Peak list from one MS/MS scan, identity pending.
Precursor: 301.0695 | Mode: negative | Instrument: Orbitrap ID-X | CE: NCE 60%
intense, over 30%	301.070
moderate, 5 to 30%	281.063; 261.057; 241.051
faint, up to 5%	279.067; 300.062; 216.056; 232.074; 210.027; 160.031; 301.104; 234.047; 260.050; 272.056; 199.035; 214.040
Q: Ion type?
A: [M-H]-
Q: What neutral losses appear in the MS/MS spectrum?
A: FH (hydrogen fluoride) to 281.063
Q: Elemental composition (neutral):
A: C15H9F3N4
Q: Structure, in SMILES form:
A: c1cccc2[nH]c(-c3ccc4nc(C(F)(F)F)[nH]c4c3)nc12
